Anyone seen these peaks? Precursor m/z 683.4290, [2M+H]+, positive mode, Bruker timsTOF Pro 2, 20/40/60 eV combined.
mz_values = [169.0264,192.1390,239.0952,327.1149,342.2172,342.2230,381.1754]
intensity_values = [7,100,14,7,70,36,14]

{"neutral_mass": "341.2103", "formula": "C20H27N3O2", "precursor_ion": "C40H55N6O4+", "groups": "amide; alcohol; tertiary amine; benzene ring; pyrrolidine", "smiles": "CN(C)C(=O)c1ccc(CN2CCCC2(CO)Cc2ccccc2)[nH]1"}
